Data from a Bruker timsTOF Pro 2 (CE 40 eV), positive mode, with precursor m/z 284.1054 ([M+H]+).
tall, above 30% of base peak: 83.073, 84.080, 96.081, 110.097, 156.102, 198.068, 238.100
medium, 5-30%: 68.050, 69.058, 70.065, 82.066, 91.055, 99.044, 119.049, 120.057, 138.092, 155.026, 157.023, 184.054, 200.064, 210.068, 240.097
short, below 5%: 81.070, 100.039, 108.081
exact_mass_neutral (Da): 283.0975
Which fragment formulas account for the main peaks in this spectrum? 156.102 C8H14NO2+, 110.097 C7H12N+, 83.073 C5H9N+
From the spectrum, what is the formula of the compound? C14H18ClNO3
Number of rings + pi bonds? 6
Predicted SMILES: O=C(O)C1CCCN(CCOc2cccc(Cl)c2)C1
